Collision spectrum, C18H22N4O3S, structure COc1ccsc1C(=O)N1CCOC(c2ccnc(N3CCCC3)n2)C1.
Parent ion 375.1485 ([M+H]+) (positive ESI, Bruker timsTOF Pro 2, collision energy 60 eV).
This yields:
85.011 [0.03]
97.983 [0.05]
108.056 [0.05]
110.990 [0.03]
124.993 [0.04]
125.978 [0.35]
140.017 [0.04]
141.001 [1.00]
150.067 [0.22]
169.020 [0.13]
184.043 [0.06]
190.098 [0.05]
192.114 [0.10]
Ion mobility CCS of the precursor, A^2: 185.9
